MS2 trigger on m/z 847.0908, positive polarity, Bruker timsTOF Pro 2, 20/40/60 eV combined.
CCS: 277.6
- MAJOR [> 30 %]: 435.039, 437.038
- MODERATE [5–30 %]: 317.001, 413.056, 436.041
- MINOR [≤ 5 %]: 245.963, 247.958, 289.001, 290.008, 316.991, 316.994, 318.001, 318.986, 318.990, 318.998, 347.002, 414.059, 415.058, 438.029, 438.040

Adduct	[2M+Na]+
Formula	C17H17ClN2O6S
Precursor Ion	C34H34Cl2N4NaO12S2+
Rdbe	10
Smiles	Cc1ccc(C2COCCN2S(=O)(=O)c2cc3c(cc2Cl)NC(=O)CO3)o1
